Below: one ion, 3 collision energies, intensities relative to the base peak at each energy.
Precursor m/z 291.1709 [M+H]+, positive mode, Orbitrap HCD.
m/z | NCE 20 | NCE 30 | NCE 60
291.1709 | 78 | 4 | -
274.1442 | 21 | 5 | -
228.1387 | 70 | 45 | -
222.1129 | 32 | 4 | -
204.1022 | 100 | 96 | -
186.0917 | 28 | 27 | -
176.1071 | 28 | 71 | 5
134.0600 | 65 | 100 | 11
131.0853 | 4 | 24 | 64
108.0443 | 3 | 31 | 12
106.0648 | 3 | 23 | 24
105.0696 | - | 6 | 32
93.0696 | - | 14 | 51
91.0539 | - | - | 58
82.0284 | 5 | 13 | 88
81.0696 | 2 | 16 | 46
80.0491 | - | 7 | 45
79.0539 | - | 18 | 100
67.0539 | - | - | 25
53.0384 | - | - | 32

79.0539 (C6H7+) becomes the base peak at high energy, while 204.1022 (C12H14NO2+) holds that role at low energy.
Question: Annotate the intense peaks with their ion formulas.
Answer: 274.1442 C16H20NO3+, 228.1387 C15H18NO+, 204.1022 C12H14NO2+, 186.0917 C12H12NO+, 176.1071 C11H14NO+, 134.0600 C8H8NO+, 108.0443 C6H6NO+, 106.0648 C7H8N+
Question: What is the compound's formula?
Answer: C16H22N2O3
Question: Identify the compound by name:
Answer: Phthoxazolin
Question: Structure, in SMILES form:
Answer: CC(C)(C(N)=O)C(O)C(C)=CC=CC=CCc1cnco1
